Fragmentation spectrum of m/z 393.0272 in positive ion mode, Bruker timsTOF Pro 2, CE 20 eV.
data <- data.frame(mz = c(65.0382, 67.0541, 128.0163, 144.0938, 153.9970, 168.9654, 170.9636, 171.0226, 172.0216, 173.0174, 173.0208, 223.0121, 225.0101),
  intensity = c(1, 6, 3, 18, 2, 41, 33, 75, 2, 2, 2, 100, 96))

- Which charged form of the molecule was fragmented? [M+H]+
- Theoretical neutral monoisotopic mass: 392.0194
- Suggest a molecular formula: C17H17BrN2O2S
- What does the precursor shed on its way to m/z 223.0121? C6H6N2O2S
- Top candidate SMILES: NC(=O)c1csc(C(=O)NC(c2ccc(Br)cc2)C2CCC2)c1
